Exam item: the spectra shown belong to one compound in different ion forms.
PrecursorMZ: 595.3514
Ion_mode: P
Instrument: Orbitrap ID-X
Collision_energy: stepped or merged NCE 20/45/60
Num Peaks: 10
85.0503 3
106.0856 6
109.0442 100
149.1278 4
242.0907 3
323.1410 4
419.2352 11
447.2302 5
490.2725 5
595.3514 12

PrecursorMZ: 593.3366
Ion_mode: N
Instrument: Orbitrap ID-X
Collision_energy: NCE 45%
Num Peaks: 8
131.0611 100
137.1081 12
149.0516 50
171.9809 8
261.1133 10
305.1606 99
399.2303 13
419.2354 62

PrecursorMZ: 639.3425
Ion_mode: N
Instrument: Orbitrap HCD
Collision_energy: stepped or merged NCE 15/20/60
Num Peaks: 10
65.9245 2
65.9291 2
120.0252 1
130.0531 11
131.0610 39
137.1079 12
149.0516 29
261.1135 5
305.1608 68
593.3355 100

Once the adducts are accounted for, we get 594.3441 from 595.3514 as [M+H]+, 594.3439 from 593.3366 as [M-H]-, 594.3443 from 639.3425 as [M+HCOO]-.
Give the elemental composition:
C31H43FN8O3
MS2 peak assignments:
from the [M+H]+ precursor, 490.2725 C27H33FN7O+, 447.2302 C25H28FN6O+, 419.2352 C24H28FN6+, 109.0442 C7H6F+, 106.0856 C4H12NO2+
Compound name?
AP-III-a4
Q: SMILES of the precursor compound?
NCCOCCOCCNC(=O)Cc1ccc(Nc2nc(NCc3ccc(F)cc3)nc(NCC3CCCCC3)n2)cc1
